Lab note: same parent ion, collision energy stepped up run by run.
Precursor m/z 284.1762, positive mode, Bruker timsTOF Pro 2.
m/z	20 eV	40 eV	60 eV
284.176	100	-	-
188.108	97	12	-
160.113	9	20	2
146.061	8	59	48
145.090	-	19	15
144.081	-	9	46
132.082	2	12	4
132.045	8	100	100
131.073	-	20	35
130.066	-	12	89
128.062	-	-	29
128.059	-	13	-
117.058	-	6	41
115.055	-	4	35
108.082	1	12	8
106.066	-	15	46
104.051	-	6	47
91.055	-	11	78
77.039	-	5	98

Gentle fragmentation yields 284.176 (C17H22N3O+) as the main ion, while stronger fragmentation makes 132.045 (C8H6NO+) the main ion.
1. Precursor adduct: [M+H]+
2. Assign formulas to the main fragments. 188.108 C12H14NO+, 160.113 C11H14N+, 146.061 C9H8NO+, 145.090 C10H11N+, 144.081 C10H10N+, 132.082 C9H10N+, 132.045 C8H6NO+, 130.066 C9H8N+
3. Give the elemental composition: C17H21N3O
4. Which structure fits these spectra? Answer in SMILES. Cc1cc(C)n(Cc2cccc(NC(=O)C3CC3C)c2)n1
